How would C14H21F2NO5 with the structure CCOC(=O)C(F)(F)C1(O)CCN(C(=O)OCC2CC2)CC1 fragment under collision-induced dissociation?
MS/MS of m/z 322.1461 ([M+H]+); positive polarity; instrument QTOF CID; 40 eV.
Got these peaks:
Medium [5–30 %]: [208.079, 158.062, 82.066, 141.036, 186.094, 101.041, 80.050, 132.063, 184.040, 128.050, 85.046, 133.046, 129.037, 130.067]
Strong [> 30 %]: [140.051, 178.069, 206.099, 112.057, 149.042]
